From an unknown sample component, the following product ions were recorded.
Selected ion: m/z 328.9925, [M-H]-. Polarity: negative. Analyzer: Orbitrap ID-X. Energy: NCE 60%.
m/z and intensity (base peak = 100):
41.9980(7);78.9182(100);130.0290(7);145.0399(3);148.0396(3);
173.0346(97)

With [M-H]- as the ion type, we get M = 328.9925 + 1.0073 = 329.9998.
The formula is C15H11BrN2O2 (-1.9 ppm, RDBE 11).
Fragment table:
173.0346 C9H5N2O2-, loss of C6H5Br
145.0399 C8H5N2O-, loss of C7H5BrO
130.0290 C8H4NO-, loss of C7H6BrNO
78.9182 Br-, loss of C15H10N2O2; bromide
41.9980 CNO-, loss of C14H10BrNO; cyanate
Cleaved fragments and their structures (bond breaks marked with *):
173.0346 *C(=O)Nc1ccc2c(c1)CC(=O)N2
145.0399 *Nc1ccc2c(c1)CC(=O)N2
130.0290 *c1ccc2c(c1)CC(=O)N2
In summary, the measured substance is O=C1Cc2cc(NC(=O)c3ccc(Br)cc3)ccc2N1, of composition C15H11BrN2O2.
